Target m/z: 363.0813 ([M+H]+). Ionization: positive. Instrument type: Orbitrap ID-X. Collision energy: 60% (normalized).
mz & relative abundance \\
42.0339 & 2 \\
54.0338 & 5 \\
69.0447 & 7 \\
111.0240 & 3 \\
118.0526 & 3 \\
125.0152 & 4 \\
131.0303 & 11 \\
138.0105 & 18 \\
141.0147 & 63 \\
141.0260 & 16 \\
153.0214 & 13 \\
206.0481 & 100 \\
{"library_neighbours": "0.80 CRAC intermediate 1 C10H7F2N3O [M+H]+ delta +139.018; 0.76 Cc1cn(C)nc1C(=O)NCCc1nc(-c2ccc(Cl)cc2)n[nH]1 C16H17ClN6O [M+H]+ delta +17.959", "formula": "C17H13ClF2N4O", "diagnostic_ions": "125.0152 = chlorobenzyl", "smiles": "O=C(NCCc1nc(-c2ccc(Cl)cc2)n[nH]1)c1cc(F)cc(F)c1"}
